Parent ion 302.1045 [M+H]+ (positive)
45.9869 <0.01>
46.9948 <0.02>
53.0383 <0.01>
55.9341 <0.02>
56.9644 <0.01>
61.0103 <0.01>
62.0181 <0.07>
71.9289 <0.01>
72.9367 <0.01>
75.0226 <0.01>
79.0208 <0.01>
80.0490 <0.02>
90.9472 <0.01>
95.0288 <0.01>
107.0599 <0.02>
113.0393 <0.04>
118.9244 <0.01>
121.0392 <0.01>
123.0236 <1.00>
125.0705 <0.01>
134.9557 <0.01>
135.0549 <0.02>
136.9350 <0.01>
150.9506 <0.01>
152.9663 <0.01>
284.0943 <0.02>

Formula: C14H12FN5O2. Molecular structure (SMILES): Cc1nc2nc(NC(=O)c3ccccc3F)[nH]n2c(=O)c1C. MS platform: Orbitrap ID-X. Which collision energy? NCE 60.
